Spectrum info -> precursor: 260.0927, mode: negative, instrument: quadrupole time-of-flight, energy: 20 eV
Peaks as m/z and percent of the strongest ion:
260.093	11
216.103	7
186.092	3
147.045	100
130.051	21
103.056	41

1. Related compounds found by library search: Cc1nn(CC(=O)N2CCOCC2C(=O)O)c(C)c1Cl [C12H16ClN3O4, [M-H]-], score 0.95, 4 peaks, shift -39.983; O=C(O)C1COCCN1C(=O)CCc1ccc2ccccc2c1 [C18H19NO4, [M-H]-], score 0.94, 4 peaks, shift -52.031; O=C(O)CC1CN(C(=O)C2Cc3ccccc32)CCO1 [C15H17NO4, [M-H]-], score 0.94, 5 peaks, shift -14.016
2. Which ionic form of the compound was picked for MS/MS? [M-H]-
3. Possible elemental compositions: C14H15NO4 (-0.5 ppm), C8H16N5O3P (+3.4 ppm), C7H12F5N5 (-5.0 ppm), C10H11N7O2 (+9.8 ppm); 18 CHNOPSFCl formulas within 10 ppm
4. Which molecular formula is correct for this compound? C14H15NO4
5. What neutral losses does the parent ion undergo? CO2 (carbon dioxide) to 216.103
6. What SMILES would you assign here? O=C(O)C1COCCN1C(=O)C1Cc2ccccc21
